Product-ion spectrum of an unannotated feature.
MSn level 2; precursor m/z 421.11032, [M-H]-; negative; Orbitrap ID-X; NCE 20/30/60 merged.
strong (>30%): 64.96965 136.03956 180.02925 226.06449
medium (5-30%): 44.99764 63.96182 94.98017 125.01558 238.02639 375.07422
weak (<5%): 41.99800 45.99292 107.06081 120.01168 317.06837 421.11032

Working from [M-H]-: M = 421.11032 + 1.0073 = 422.1176 Da.
Accurate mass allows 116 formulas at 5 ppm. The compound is C19H23ClN4O3S (-0.8 ppm, 10 rings plus double bonds).
Identify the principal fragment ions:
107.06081 C6H7N2-, loss of C13H15ClN2O3S
64.96965 HO2S-, loss of C19H21ClN4O
63.96182 O2S-, loss of C19H22ClN4O
41.99800 CNO-, loss of C18H22ClN3O2S; cyanate
Final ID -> n1ccccc1N1CCN(S(=O)(=O)CCNC(=O)Cc2ccccc2Cl)CC1 | C19H23ClN4O3S
